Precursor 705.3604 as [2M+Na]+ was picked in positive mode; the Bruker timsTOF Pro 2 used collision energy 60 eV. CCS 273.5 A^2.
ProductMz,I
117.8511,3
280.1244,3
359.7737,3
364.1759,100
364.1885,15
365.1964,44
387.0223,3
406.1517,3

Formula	C18H23N5O2
Precursor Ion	C36H46N10NaO4+
